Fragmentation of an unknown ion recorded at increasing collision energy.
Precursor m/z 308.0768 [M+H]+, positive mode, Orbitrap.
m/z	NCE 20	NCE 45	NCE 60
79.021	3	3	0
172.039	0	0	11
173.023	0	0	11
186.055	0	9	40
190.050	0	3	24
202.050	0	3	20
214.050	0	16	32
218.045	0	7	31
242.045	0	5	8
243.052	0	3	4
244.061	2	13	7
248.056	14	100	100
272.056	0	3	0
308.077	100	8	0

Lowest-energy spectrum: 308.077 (C14H14NO7+) on top. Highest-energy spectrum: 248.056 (C12H10NO5+) on top.
1. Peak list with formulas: 248.056 C12H10NO5+; 244.061 C13H10NO4+; 218.045 C11H8NO4+; 214.050 C12H8NO3+; 202.050 C11H8NO3+; 190.050 C10H8NO3+; 186.055 C11H8NO2+; 173.023 C10H5O3+
2. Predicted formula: C14H13NO7
3. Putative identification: Narciclasine
4. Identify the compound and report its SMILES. O=C1NC2C(=CC(O)C(O)C2O)c2cc3c(c(O)c21)OCO3
5. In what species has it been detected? Hymenocallis littoralis, Lycoris sanguinea and 4 more
